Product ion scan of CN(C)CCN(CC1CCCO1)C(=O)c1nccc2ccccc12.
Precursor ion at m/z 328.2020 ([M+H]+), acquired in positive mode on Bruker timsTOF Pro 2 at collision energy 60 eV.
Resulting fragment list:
72.081 9 C4H10N+
101.039 4
128.050 100 C9H6N+
130.064 4 C9H8N+
142.066 2
143.074 2
155.061 30 C10H7N2+
156.081 4
169.077 5 C11H9N2+
171.092 2 C11H11N2+
183.092 13 C12H11N2+
199.087 18 C12H11N2O+
